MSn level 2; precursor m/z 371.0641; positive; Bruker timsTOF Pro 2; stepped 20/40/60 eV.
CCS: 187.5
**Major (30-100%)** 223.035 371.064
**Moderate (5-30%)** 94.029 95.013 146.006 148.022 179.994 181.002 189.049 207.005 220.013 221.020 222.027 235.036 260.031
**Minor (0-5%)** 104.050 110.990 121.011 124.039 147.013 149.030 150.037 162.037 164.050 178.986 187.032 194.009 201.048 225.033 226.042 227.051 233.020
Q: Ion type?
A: [M+H]+
Q: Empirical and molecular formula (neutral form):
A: C17H14N4O2S2
Q: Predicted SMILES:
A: Cc1nc(SCc2noc(-c3ccco3)n2)c2c3c(sc2n1)CCC3
